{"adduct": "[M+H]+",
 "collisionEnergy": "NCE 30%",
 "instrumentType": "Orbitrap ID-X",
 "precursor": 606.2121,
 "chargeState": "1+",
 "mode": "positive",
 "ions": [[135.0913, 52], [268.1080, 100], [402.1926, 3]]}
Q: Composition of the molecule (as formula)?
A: C32H27F4N5O3
Q: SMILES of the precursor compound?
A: C(c1cccnc1)N(C(=O)Cc1ccc(F)c(C(F)(F)F)c1)C(C)c1nc2ncccc2c(=O)n1-c1ccc(OCC)cc1
